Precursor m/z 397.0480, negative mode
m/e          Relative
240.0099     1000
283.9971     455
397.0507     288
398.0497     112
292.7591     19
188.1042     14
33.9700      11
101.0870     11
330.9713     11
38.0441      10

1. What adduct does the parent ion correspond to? [M-H]-
2. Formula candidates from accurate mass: C16H16Cl2N4O4 (+1.0 ppm), C12H17ClFN4O6P (-1.4 ppm), C17H16F2N2O3S2 (-4.4 ppm), C13H15ClF3N4O3P (+7.6 ppm), C16H15FN2O7S (-7.8 ppm); 245 CHNOPSFCl formulas within 10 ppm
3. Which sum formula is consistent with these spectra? C16H16Cl2N4O4
4. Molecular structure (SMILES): c1(C(=O)N2CCOCC2C(=O)O)nc(CC)n(-c2c(Cl)cccc2Cl)n1
5. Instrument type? Bruker timsTOF Pro 2
6. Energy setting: 20 eV
7. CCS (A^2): 198.4
